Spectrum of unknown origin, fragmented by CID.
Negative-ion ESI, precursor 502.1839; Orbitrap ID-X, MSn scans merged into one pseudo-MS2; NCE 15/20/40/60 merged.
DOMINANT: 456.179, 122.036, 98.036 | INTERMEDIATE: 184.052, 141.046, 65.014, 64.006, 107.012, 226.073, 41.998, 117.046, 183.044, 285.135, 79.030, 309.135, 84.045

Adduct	[M+HCOO]-
Formula	C24H23N7O3
Smiles	O=C(Cn1cnc2c(nnn2-c2ccccc2)c1=O)NCc1ccccc1CN1CCCC1=O
